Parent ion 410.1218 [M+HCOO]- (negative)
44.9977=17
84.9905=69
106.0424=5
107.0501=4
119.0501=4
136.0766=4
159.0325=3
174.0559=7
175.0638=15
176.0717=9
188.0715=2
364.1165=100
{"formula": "C19H18F3NO3", "precursor_ion": "C20H19F3NO5-", "smiles": "c1ccc(C2CC2C(=O)N(C)Cc2cccc(O)c2)c(OC(F)(F)F)c1", "instrument": "Orbitrap ID-X, MSn scans merged into one pseudo-MS2", "collision_energy": "stepped or merged NCE 15/20/40/60"}
